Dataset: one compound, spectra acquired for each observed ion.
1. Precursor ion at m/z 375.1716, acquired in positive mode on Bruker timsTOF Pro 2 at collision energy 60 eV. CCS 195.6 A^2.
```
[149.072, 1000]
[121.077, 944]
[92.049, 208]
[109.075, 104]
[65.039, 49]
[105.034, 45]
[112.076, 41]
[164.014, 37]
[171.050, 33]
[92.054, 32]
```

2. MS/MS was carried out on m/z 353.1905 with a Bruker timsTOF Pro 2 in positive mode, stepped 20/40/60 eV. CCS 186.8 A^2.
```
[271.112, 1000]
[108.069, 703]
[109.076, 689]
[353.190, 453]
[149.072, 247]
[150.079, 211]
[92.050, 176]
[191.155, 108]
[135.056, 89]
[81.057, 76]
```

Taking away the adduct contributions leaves 352.1824 from 375.1716 as [M+Na]+, 352.1832 from 353.1905 as [M+H]+.
{"formula": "C18H28N2O3S", "fragments": "from the [M+H]+ precursor, 271.112 C12H19N2O3S+, 150.079 C8H10N2O+, 149.072 C8H9N2O+, 109.076 C6H9N2+, 108.069 C6H8N2+", "smiles": "Cc1ccn(C(=O)CS(=O)(=O)CC(C)C)c(=NC2CCCCC2)c1"}
